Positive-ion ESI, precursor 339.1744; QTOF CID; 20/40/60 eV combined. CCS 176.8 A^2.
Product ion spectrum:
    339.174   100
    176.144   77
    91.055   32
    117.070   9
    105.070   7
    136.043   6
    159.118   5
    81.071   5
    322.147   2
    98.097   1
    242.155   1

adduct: [M+H]+
neutral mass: 338.1664
formula: C17H26N2O3S
rdbe: 6
groups: amide; sulfone; primary amine; benzene ring; piperidine
smiles: CC1(c2ccccc2)CCCN(C(=O)C(N)CCS(C)(=O)=O)C1
